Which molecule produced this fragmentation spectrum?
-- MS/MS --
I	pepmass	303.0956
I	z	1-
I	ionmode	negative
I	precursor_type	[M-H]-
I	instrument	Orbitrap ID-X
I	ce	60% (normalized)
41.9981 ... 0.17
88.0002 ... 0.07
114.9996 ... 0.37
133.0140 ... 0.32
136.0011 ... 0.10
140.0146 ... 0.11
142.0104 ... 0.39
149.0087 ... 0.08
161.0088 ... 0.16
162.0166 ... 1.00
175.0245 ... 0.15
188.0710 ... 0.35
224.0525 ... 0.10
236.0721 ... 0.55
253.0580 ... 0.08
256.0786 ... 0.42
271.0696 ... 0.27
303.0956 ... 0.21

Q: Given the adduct [M-H]-, what is the neutral mass? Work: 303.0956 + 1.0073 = 304.1029 Da.
Note: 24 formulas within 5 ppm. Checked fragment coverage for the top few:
C11H20N4O2S2 +0.4 ppm, 63%
C7H16F3N6O2P +1.4 ppm, 74%
C13H15F3N2O3 -2.0 ppm, 98%
C8H21FN4O3S2 -3.4 ppm, 60%
C8H18F2N4O4S +3.9 ppm, 63%
Note: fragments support C13H15F3N2O3 best. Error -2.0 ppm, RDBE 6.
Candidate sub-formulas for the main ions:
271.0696 C12H10F3N2O2-, loss of methanol (CH4O)
256.0786 C12H12F2NO3-, loss of CH2FN
188.0710 C11H10NO2-, loss of C2H4F3NO
133.0140 C5H2F3N-, loss of C8H12NO3
41.9981 CNO-, loss of C12H14F3NO2; cyanate
Identified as COC1CCN(C(=O)c2cc(C(F)(F)F)c[nH]c2=O)CC1 (molecular formula C13H15F3N2O3).
